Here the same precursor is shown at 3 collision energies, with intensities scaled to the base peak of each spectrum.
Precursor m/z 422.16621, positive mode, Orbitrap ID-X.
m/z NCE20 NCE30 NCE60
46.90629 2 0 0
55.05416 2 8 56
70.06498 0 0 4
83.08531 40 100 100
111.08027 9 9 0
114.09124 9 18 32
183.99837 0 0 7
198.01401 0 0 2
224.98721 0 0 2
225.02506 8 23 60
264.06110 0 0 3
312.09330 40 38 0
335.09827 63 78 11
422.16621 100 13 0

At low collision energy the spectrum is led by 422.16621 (C21H29ClN3O2S+); at high energy, 83.08531 (C6H11+) takes over.
1. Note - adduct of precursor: [M+H]+
2. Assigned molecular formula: C21H28ClN3O2S
3. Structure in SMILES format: Cc1c(Cl)ccc2sc(N(CCN3CCOCC3)C(=O)C3CCCCC3)nc12
